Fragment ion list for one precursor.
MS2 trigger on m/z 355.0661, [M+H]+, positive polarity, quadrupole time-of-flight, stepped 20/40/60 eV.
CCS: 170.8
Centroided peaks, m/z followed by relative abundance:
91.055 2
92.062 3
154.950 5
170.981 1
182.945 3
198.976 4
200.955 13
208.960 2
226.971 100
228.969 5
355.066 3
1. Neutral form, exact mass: 354.0579
2. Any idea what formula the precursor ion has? C15H20BrN2O3+
3. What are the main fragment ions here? 226.971 C9H8BrO2+, 200.955 C7H6BrO2+, 198.976 C8H8BrO+, 182.945 C7H4BrO+, 154.950 C6H4Br+
4. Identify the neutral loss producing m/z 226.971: C6H12N2O
5. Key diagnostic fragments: 91.055 = benzyl/tropylium
6. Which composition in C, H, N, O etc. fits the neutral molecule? C15H19BrN2O3
7. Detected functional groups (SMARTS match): lactam; tertiary amine; benzene ring; aryl bromide
8. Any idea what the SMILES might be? CC1CC(=O)NCCN1Cc1cc2c(cc1Br)OCCO2
9. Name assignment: 1-[(7-bromo-2,3-dihydro-1,4-benzodioxin-6-yl)methyl]-7-methyl-1,4-diazepan-5-one
